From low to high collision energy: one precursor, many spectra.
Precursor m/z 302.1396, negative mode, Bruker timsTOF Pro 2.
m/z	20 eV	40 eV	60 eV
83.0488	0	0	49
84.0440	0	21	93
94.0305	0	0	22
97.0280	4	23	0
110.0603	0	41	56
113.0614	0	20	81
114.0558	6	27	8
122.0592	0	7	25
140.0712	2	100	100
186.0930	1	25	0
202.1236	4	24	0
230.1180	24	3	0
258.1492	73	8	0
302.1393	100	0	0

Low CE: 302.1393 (C17H20NO4-) most intense. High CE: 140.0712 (C7H10NO2-) most intense.
ADDUCT	[M-H]-
FORMULA	C17H21NO4
SMILES	O=C(O)c1ccccc1C1CCN(C(=O)C2CCCO2)CC1
